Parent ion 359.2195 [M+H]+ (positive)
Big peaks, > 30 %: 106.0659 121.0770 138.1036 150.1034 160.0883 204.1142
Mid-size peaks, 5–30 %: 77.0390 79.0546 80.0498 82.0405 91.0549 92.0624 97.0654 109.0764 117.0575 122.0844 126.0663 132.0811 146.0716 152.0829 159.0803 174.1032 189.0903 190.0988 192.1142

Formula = C18H26N6O2
Precursor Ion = C18H27N6O2+
Fragments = 150.1034 C8H12N3+, 138.1036 C7H12N3+, 106.0659 C7H8N+
Smiles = Cc1nc(C)c(C)c(NCC2CC(c3nnc4n3CCOC4)CC2O)n1
Instrument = Bruker timsTOF Pro 2
Collision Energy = 60 eV
Ccs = 187.8
